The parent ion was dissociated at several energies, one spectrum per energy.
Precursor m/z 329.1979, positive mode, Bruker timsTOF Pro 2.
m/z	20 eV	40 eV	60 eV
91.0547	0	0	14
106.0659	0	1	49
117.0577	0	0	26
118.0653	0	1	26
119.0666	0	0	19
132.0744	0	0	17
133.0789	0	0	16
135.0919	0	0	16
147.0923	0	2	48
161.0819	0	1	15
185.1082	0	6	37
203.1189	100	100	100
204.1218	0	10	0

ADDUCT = [M+H]+
FORMULA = C18H24N4O2
SMILES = CC(Nc1cccc(N2CCCC2=O)c1)c1nc(C(C)(C)C)no1
